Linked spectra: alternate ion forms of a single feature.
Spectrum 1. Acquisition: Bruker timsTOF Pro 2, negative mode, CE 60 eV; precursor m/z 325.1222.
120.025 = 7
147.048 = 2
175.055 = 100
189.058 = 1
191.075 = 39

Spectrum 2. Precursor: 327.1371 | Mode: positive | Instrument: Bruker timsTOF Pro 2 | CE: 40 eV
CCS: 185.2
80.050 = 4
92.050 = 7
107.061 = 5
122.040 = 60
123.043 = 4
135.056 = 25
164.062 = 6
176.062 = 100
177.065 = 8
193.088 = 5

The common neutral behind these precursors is 326.1295 from 325.1222 as [M-H]-, 326.1298 from 327.1371 as [M+H]+.
formula: C16H15FN6O
fragments: from the [M-H]- precursor, 191.075 C9H8FN4-
smiles: c1(-c2n[nH]c(CNC(=O)NCc3ccncc3)n2)ccc(F)cc1
